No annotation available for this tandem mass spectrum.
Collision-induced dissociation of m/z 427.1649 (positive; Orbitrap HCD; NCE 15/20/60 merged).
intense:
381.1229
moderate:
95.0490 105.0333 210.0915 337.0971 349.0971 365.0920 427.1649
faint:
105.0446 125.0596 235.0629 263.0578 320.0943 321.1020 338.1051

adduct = [M+H]+
neutral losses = C2H6O (ethanol) to 381.1229
formula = C26H22N2O4
smiles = CCOC(=O)c1nn(-c2cccc(OC)c2)c(-c2ccccc2)c1C(=O)c1ccccc1
name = ethyl 4-benzoyl-1-(3-methoxyphenyl)-5-phenyl-1H-pyrazole-3-carboxylate
